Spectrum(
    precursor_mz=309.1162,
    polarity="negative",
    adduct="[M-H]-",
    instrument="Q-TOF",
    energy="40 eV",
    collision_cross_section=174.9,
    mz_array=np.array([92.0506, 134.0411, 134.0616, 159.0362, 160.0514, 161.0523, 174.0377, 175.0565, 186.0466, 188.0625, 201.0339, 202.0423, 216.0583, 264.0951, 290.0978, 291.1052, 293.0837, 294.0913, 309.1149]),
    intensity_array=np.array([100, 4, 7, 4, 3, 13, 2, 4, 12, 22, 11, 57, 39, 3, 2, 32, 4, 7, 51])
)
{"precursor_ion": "C17H14FN4O-", "fragments": "294.0913 C16H11FN4O-, 291.1052 C17H12FN4-, 216.0583 C11H7FN3O-, 202.0423 C10H5FN3O-, 188.0625 C10H7FN3-, 186.0466 C10H5FN3-, 161.0523 C9H6FN2-, 92.0506 C6H6N-", "neutral_losses": "CH3 (a methyl radical) to 294.0913, H2O (water) to 291.1052", "formula": "C17H15FN4O", "rdbe": "12", "smiles": "Cc1ccc(C(=O)Nc2c(-c3ccc(F)cc3)ncn2C)cn1"}
